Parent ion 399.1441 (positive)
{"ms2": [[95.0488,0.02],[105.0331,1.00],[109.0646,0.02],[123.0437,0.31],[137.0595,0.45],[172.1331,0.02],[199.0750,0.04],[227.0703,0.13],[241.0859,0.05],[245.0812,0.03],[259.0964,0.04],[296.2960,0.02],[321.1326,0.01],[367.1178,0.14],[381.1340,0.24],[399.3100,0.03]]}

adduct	[M+H]+
neutral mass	398.1366
formula	C22H22O7
precursor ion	C22H23O7+
fragments	381.1340 C22H21O6+; 367.1178 C21H19O6+; 241.0859 C15H13O3+; 227.0703 C14H11O3+; 199.0750 C13H11O2+; 137.0595 C8H9O2+; 123.0437 C7H7O2+; 105.0331 C7H5O+
smiles	COC1C=C(COC(=O)c2ccccc2)C(O)C(OC(=O)c2ccccc2)C1O
instrument	Orbitrap ID-X
collision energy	NCE 15%
